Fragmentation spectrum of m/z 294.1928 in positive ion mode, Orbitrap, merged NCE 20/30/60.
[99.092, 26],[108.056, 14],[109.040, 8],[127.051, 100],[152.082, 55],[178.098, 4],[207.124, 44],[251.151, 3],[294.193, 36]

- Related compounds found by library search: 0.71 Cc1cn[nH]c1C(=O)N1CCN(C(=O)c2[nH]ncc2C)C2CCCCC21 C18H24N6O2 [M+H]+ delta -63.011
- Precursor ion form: [M+H]+
- Give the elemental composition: C14H23N5O2
- Putative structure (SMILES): CC(C)NC(=O)CN1CCN(C(=O)c2cn(C)cn2)CC1
